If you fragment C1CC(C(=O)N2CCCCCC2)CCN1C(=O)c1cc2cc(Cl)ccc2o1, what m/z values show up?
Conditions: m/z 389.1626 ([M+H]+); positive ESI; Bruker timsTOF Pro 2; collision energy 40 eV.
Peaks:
strong (>30%): 178.990 [C9H4ClO2+]
medium (5-30%): 94.066 [C6H8N+] 100.113 [C6H14N+] 126.092 [C7H12NO+] 262.064 [C14H13ClNO2+] 290.058 [C15H13ClNO3+]
weak (<5%): 138.056 [C7H8NO2+] 237.161
Collision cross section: 197.6
